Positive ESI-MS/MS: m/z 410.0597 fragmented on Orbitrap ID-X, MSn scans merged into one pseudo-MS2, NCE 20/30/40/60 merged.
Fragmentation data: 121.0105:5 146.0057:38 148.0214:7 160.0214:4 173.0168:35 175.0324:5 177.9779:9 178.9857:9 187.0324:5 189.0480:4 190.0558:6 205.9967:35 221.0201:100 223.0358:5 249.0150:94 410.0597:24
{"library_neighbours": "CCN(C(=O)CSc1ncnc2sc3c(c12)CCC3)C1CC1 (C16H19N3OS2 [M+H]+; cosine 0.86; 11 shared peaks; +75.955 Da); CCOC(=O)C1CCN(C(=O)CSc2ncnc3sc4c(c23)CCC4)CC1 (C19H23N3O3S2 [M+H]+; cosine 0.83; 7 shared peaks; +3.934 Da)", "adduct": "[M+H]+", "formula": "C18H14F3N3OS2", "precursor_ion": "C18H15F3N3OS2+", "smiles": "C1CCc2c1sc1ncnc(SCC(=O)Nc3cccc(C(F)(F)F)c3)c21"}
